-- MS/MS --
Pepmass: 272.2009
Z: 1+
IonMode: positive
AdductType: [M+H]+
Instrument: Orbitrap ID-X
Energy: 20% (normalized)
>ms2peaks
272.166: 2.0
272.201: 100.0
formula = C18H25NO
precursor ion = C18H26NO+
